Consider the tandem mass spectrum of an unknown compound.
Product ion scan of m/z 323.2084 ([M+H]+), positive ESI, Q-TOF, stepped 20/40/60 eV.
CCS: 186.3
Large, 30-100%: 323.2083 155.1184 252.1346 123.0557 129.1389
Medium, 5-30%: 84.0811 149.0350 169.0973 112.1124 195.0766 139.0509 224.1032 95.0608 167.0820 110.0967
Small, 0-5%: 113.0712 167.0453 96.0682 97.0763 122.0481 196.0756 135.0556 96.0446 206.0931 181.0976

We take [M+H]+, so the intact neutral weighs 323.2084 - 1.0073 = 322.2011 Da.
A 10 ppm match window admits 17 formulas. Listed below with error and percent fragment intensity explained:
C16H26N4O3 +2.0 ppm, 99%
C11H27ClN8O +4.6 ppm, 80%
C10H27N8O2P +5.2 ppm, 74%
Consensus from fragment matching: C16H26N4O3 (+2.0 ppm error, RDBE 6).
Product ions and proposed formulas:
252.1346 C12H18N3O3+, loss of pyrrolidine (C4H9N)
155.1184 C8H15N2O+, loss of C8H12N2O2
129.1389 C7H17N2+, loss of C9H10N2O3
123.0557 C6H7N2O+, loss of C10H20N2O2
84.0811 C5H10N+, loss of C11H17N3O3
We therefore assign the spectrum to C(=O)(NCCCN1CCCC1)Nc1cc(C(=O)OCC)n(C)c1, a compound of formula C16H26N4O3.
